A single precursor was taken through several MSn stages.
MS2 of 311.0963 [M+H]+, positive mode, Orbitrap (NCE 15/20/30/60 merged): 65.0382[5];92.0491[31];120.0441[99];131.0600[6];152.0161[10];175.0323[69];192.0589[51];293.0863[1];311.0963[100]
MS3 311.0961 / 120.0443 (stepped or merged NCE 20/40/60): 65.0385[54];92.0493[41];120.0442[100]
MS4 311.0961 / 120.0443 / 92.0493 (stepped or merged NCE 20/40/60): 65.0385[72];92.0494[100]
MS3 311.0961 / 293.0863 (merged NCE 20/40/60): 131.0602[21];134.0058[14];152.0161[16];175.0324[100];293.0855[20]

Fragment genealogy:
C16H15N4OS+, minus C9H9N3S gives C7H6NO+, minus CO gives C6H6N+
C16H15N4OS+, minus H2O gives C16H13N4S+
Question: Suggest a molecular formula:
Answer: C16H14N4OS
Question: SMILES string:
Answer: O=C(Cc1cccnc1)NCc1nccnc1-c1ccsc1
